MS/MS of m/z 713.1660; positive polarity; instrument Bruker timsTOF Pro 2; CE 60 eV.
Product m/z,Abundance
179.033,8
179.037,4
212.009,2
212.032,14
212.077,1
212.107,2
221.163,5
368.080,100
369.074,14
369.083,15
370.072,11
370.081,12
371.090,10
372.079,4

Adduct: [2M+Na]+
Formula: C17H16ClN3O3
Rdbe: 11
Smiles: c1ccc(-c2nc(CC(=O)NC(C)c3ccc(Cl)cn3)c(C)o2)o1
